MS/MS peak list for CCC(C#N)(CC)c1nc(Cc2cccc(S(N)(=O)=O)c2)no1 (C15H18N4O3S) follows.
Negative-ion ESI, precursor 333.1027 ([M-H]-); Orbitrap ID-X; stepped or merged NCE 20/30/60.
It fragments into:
>30%: m/z 164.082 [C8H10N3O-],333.102 [C15H17N4O3S-]
5-30%: m/z 41.998,69.009 [C2HN2O-],96.081 [C6H10N-],193.007 [C8H5N2O2S-],236.013 [C9H6N3O3S-]
<5%: m/z 94.066 [C6H8N-]
